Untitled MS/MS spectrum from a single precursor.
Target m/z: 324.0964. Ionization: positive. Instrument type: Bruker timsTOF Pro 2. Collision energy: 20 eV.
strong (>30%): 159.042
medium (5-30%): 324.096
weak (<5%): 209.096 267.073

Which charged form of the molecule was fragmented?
[M+H-H2O]+
What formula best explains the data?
C15H14F3N3O3
SMILES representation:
c1ccc(CN(C)C(=O)c2c(C(=O)O)cnn2C)cc1C(F)(F)F
Name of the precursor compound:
1-methyl-5-[methyl({[3-(trifluoromethyl)phenyl]methyl})carbamoyl]-1H-pyrazole-4-carboxylic acid
